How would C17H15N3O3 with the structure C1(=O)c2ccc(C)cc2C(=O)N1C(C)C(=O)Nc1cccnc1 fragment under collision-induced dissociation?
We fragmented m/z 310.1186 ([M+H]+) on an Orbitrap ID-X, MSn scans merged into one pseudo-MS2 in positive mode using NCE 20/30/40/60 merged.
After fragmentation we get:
w up to 5%	65.039, 91.054 [C7H7+], 119.049 [C8H7O+], 134.060 [C8H8NO+], 147.044 [C9H7O2+]
m 5 to 30%	63.023 [C5H3+], 89.039 [C7H5+], 95.060 [C5H7N2+], 105.070 [C8H9+], 115.054, 121.076 [C7H9N2+], 143.049 [C10H7O+]
s over 30%	116.049 [C8H6N+], 144.044 [C9H6NO+], 161.060, 188.071 [C11H10NO2+], 310.119 [C17H16N3O3+]
